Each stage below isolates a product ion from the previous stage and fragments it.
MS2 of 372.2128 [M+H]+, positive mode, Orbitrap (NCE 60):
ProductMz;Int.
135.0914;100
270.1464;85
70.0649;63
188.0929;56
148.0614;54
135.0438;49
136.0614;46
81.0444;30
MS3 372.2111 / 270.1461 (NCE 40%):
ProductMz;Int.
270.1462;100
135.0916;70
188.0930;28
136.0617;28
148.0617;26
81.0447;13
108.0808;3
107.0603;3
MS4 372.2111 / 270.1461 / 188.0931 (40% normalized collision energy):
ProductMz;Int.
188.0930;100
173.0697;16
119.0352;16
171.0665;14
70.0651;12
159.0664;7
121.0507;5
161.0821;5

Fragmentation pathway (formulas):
C18H26N7O2+, minus C5H10O2 gives C13H16N7+, minus C4H6N2 gives C9H10N5+
Molecular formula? C18H25N7O2
Proposed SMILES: CC(CO)(CO)Cn1cnc2c(N3CCCC(c4ccn[nH]4)C3)ncnc21
